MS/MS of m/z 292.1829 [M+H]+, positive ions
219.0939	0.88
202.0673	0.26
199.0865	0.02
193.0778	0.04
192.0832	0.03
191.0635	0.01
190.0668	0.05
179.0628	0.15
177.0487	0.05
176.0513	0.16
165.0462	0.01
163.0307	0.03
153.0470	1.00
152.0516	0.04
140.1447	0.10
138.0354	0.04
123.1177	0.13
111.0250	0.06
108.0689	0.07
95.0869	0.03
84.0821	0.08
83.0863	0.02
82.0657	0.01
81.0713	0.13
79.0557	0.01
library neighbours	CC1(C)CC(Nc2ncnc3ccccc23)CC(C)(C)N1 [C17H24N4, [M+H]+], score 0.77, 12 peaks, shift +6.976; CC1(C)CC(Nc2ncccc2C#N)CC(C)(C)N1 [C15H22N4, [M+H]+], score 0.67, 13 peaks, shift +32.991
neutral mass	291.1747
candidate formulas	C15H27ClFNO (-3.1 ppm), C16H22FN3O (+3.2 ppm), C16H25N3S (-4.4 ppm); 11 CHNOPSFCl formulas within 10 ppm
formula	C16H22FN3O
fragments	219.0939 C12H12FN2O+, 202.0673 C12H9FNO+, 179.0628 C9H8FN2O+, 176.0513 C10H7FNO+, 153.0470 C7H6FN2O+, 140.1447 C9H18N+, 123.1177 C9H15+, 81.0713 C6H9+
smiles	CC1(C)CC(Nc2nc3cc(F)ccc3o2)CC(C)(C)N1
name	5-fluoro-N-(2,2,6,6-tetramethylpiperidin-4-yl)-1,3-benzoxazol-2-amine
instrument	Bruker timsTOF Pro 2
collision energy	40 eV
ccs	166.4
